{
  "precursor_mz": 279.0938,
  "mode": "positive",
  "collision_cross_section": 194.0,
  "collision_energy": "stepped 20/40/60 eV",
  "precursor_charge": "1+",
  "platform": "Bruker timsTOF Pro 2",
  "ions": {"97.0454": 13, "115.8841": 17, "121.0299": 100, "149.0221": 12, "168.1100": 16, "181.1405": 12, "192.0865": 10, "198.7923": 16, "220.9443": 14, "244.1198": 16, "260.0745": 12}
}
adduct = [M+H]+
neutral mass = 278.0867
formula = C14H12F2N2O2
fragments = 260.0745 C14H10F2N2O+, 121.0299 C7H5O2+
smiles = FC(F)Oc1cccc(C(=O)NCc2ccncc2)c1
